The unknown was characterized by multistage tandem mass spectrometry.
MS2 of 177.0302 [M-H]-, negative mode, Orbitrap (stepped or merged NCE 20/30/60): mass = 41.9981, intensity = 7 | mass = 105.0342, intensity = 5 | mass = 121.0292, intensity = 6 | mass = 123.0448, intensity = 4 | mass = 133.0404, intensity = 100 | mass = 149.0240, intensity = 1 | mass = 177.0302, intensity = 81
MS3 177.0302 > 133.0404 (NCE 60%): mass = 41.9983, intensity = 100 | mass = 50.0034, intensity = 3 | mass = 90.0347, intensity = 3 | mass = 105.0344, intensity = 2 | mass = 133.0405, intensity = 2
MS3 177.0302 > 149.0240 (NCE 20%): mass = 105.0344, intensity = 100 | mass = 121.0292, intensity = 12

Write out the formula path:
C8H5N2O3- -(CO2)-> C7H5N2O-
C8H5N2O3- -(N2)-> C8H5O3-
Formula	C8H6N2O3
Smiles	O=C(O)c1ccc2[nH][nH]c(=O)c2c1
